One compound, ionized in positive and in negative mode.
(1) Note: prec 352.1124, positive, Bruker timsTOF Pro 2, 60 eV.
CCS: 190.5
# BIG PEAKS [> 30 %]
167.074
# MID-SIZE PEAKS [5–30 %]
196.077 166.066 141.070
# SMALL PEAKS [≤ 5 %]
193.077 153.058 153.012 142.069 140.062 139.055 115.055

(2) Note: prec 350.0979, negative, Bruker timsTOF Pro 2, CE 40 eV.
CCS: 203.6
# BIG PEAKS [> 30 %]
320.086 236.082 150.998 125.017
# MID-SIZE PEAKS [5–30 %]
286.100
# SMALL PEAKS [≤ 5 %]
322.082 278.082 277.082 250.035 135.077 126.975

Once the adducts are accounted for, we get 351.1051 from 352.1124 as [M+H]+; 351.1052 from 350.0979 as [M-H]-.
FORMULA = C19H17N3O2S
FRAGMENTS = from the [M+H]+ precursor, 196.077 C13H10NO+; 167.074 C12H9N+; 166.066 C12H8N+
SMILES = N(C(=O)c1cccc(-c2ccccn2)c1C)c1nc2c(s1)COCC2
